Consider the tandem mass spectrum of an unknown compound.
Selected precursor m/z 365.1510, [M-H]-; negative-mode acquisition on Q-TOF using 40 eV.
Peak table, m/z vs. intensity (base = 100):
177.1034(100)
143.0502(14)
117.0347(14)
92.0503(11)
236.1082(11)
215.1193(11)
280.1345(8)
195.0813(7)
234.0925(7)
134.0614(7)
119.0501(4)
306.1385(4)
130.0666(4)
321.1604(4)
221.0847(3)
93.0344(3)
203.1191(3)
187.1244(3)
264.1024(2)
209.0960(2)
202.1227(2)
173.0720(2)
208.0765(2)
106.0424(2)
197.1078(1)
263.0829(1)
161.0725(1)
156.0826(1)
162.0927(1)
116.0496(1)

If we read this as [M-H]-, the neutral should be 365.1510 + 1.0073 = 366.1583 Da.
Tolerance 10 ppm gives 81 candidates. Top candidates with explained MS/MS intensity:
C21H22N2O4 +0.9 ppm, 100%
C14H22N8O2S -1.0 ppm, 95%
C11H20F2N8O4 +2.0 ppm, 91%
C16H23ClN6O2 +3.2 ppm, 91%
C15H23N6O3P +3.7 ppm, 100%
Result: C21H22N2O4 (+0.9 ppm, RDBE 12). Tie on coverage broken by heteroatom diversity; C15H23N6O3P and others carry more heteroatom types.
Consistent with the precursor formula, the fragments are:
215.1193 C13H15N2O-, loss of C8H6O3
177.1034 C10H13N2O-, loss of C11H8O3
143.0502 C10H7O-, loss of C11H14N2O3
117.0347 C8H5O-, loss of C13H16N2O3
92.0503 C6H6N-, loss of C15H15NO4
With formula C21H22N2O4, the structure that explains the spectrum is CCCN(C(=O)c1ccc(C(=O)O)c(C)n1)C(C)c1cc2ccccc2o1.
